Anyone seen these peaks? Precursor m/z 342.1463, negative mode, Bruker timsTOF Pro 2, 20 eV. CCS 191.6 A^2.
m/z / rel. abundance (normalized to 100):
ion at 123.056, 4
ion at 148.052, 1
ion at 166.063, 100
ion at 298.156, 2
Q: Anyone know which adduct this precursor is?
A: [M-H]-
Q: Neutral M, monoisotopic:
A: 343.1532
Q: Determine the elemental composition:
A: C18H21N3O4
Q: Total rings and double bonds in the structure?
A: 10
Q: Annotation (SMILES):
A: CCC(CNC(=O)c1c(C)c(C)n[nH]c1=O)(C(=O)O)c1ccccc1
Q: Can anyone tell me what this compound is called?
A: 2-{[(5,6-dimethyl-3-oxo-2,3-dihydropyridazin-4-yl)formamido]methyl}-2-phenylbutanoic acid
